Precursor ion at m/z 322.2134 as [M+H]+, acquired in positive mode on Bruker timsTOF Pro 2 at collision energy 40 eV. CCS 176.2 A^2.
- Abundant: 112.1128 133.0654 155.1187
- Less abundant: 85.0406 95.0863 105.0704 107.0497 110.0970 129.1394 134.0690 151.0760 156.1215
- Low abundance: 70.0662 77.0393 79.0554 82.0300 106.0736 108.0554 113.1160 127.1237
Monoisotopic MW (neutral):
321.2052
Calculated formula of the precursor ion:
C17H28N3O3+
List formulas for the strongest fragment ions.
155.1187 C8H15N2O+, 133.0654 C9H9O+, 112.1128 C7H14N+
Give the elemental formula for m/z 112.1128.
C7H14N+
To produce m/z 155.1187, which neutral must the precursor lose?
C9H13NO2
Substructure-indicative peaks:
77.0393 = phenyl
Formula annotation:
C17H27N3O3
Count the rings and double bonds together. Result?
6
Substructure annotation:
alcohol; secondary amine; urea; benzene ring
In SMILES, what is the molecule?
O=C(NCc1ccccc1OCCO)NCC1CCCCCN1
